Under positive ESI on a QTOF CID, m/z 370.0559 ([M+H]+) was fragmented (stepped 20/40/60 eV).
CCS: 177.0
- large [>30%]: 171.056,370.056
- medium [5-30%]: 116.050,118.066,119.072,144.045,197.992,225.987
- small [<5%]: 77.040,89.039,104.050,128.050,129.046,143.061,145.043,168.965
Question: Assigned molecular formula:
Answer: C18H16BrN3O
Question: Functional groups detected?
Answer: amide; benzene ring; pyrazole; aryl bromide
Question: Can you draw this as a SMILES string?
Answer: Cc1cc(Br)ccc1N(C)C(=O)c1cnn(-c2ccccc2)c1
